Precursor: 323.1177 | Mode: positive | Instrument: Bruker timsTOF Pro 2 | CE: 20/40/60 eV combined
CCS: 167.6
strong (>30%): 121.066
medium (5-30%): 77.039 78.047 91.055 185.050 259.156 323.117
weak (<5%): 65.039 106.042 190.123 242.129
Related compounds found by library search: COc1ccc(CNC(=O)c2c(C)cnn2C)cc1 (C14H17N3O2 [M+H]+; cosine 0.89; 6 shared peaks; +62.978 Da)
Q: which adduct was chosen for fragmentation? [M+H]+
Candidate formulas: C22H14N2O (-0.6 ppm), C14H18N4O3S (+1.4 ppm), C10H22F3N2O2PS (+3.9 ppm), C13H20ClF5O (-5.8 ppm), C21H19ClO (-6.3 ppm); 61 CHNOPSFCl formulas within 10 ppm
Give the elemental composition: C14H18N4O3S
Assign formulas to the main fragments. 185.050 C6H9N4OS+; 121.066 C8H9O+; 91.055 C7H7+; 78.047 C6H6+; 77.039 C6H5+
Deduced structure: COc1cccc(CS(=O)(=O)NC2CCCn3ncnc32)c1
